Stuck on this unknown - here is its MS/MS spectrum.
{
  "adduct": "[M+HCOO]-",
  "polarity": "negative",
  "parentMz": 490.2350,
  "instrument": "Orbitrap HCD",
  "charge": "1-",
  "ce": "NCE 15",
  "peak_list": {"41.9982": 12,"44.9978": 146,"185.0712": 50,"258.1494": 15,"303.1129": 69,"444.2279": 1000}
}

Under [M+HCOO]-, neutral M equals 490.2350 - 44.9982 = 445.2368 Da.
At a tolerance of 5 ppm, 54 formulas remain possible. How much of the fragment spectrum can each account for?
C27H31N3O3 +0.6 ppm, 100%
C19H35N5O5S +2.0 ppm, 100%
C22H32ClN7O +2.5 ppm, 100%
Parsimony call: C27H31N3O3 (+0.6 ppm, RDBE 14) beats C19H35N5O5S, which covers the fragments equally but needs more heteroatom kinds.
The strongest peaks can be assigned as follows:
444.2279 C27H30N3O3-, loss of formic acid from the adduct (CH2O2)
303.1129 C19H15N2O2-, loss of C9H17NO3
185.0712 C11H9N2O-, loss of C17H23NO4
Substructure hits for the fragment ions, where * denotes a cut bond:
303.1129 *C(=O)c1ccccc1C(*)C(=O)NCCc1c[nH]c2ccccc12
185.0712 *C(=O)NCCc1c[nH]c2ccccc12
Best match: COCCN1C(=O)c2ccccc2C(C(=O)NCCc2c[nH]c3ccccc23)C12CCCC2 [C27H31N3O3]
Some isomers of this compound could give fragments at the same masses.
